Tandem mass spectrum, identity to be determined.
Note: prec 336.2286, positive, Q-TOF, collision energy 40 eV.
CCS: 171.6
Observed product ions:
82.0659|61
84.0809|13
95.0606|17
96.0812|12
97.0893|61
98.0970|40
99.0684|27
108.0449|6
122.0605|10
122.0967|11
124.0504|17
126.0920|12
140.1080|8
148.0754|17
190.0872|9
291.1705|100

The [M+H]+ assignment implies a neutral mass of 336.2286 - 1.0073 = 335.2213 Da.
Elemental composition C18H29N3O3 (+1.3 ppm, RDBE 6), picked from 16 formulas within 10 ppm.
Product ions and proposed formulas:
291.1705 C16H23N2O3+, loss of dimethylamine or ethylamine (C2H7N)
99.0684 C5H9NO+, loss of C13H21N2O2
98.0970 C6H12N+, loss of C12H18N2O3
97.0893 C6H11N+, loss of C12H19N2O3
82.0659 C5H8N+, loss of C13H22N2O3
Conclusion: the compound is N(C(C)=O)c1ccc(OCC(O)CN2CCC(C)(N(C)C)C2)cc1, formula C18H29N3O3.
